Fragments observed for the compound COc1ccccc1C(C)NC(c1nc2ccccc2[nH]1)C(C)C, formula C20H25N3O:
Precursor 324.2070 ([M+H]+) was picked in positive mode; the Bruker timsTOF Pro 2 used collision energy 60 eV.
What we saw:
MAJOR (>30%): 135.0809 105.0702 103.0545 79.0542 77.0387
MODERATE (5-30%): 173.1075 158.0841 132.0685 120.0582 119.0608 94.0287 91.0543
MINOR (<5%): 157.0759 133.0748 131.0611 92.0621 92.0499 66.0339
Ion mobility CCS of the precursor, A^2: 180.7
